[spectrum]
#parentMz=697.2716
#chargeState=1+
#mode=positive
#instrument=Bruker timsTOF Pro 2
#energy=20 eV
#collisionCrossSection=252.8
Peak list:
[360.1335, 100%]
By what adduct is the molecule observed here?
[2M+Na]+
MONOISOTOPIC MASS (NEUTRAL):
337.1426
Molecular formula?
C19H19N3O3
How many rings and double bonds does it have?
12
